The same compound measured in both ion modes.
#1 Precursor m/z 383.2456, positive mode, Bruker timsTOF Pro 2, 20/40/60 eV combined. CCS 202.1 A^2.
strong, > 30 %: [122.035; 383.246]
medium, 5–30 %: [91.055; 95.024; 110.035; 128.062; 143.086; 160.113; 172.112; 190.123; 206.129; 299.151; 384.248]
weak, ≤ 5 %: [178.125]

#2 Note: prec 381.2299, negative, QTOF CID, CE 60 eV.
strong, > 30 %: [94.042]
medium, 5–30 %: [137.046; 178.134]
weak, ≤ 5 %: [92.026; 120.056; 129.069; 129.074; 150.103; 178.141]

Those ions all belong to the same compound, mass 382.2383 from 383.2456 as [M+H]+; 382.2372 from 381.2299 as [M-H]-.
formula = C22H30N4O2
fragments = from the [M-H]- precursor, 178.134 C10H16N3-; 150.103 C8H12N3-; 137.046 C5H5N4O-; 129.069 C10H9-; 94.042 C4H4N3-
smiles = CC(C)(C)C1CCNc2c(C(=O)NCC3(c4ccccc4)CC(O)C3)cnn21
